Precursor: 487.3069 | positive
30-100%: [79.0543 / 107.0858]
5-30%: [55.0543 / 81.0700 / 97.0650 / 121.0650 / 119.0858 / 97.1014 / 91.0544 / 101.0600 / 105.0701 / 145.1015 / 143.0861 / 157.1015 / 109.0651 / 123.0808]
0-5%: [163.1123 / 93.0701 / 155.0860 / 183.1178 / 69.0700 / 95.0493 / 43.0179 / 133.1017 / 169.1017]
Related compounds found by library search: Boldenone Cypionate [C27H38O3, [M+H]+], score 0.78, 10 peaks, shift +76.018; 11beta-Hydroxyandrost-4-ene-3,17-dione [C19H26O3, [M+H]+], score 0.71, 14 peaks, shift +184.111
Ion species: [M+H]+
Formula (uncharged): C29H42O6
Formula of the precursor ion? C29H43O6+
Identify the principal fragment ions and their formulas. 107.0858 C8H11+; 79.0543 C6H7+; 55.0543 C4H7+
Which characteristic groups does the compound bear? ester, ketone, alcohol, steroid-type tetracycle
Inferred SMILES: C1(O)(C(=O)COC(=O)CCC2CCCC2)CCC2C3CCC4=CC(=O)CCC4(C)C3C(O)CC21C
What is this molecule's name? Hydrocortisone cypionate
Which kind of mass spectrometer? Orbitrap ID-X
Which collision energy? NCE 60%
